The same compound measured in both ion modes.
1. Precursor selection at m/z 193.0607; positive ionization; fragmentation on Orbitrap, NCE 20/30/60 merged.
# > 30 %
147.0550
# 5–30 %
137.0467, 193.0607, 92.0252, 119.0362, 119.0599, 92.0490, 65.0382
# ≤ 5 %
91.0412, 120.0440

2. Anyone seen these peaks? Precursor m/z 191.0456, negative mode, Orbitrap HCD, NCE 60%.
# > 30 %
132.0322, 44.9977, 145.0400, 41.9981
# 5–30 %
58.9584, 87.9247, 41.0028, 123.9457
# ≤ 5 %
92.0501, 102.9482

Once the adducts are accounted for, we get 192.0534 from 193.0607 as [M+H]+; 192.0529 from 191.0456 as [M-H]-.
formula: C9H8N2O3
fragments: from the [M-H]- precursor, 145.0400 C8H5N2O-, 132.0322 C7H4N2O-, 44.9977 CHO2-, 41.9981 CNO-, 41.0028 C2HO-
smiles: O=C(O)Cn1[nH]c2ccccc2c1=O
